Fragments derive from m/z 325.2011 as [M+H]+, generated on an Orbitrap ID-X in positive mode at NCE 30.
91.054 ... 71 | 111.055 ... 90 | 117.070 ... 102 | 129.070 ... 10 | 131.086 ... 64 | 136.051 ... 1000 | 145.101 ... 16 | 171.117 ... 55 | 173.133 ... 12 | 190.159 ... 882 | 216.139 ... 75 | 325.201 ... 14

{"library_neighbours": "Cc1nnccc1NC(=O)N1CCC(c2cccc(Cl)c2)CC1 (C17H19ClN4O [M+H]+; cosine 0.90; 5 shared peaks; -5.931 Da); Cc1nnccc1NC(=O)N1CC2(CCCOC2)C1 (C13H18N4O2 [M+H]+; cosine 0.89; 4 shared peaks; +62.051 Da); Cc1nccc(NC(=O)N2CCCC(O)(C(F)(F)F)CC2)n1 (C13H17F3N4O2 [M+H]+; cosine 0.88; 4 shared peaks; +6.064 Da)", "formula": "C19H24N4O", "precursor_ion": "C19H25N4O+", "fragments": "216.139 C14H18NO+, 190.159 C13H20N+, 136.051 C6H6N3O+, 117.070 C9H9+, 111.055 C5H7N2O+", "diagnostic_ions": "91.054 = benzyl/tropylium", "smiles": "C1CC(CCc2ccccc2)CCN1C(=O)Nc1ccnnc1C"}
